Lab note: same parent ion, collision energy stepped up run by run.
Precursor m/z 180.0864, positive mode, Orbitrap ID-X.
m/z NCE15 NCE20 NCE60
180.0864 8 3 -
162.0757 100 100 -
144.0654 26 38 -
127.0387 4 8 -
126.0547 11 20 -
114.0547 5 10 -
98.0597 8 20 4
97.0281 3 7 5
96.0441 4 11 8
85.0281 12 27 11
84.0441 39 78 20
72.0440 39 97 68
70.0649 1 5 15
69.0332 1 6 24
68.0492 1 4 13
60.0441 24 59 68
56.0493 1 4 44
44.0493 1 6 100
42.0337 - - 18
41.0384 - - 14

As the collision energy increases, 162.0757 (C6H12NO4+) gives way to 44.0493 (C2H6N+) as the dominant ion.
Adduct: [M+H]+
Fragments: 162.0757 C6H12NO4+, 144.0654 C6H10NO3+, 126.0547 C6H8NO2+, 114.0547 C5H8NO2+, 98.0597 C5H8NO+, 96.0441 C5H6NO+, 85.0281 C4H5O2+, 84.0441 C4H6NO+
Formula: C6H13NO5
Class: Organooxygen compounds
Smiles: NC(C(O)C=O)C(O)C(O)CO
Name: Kanosamine
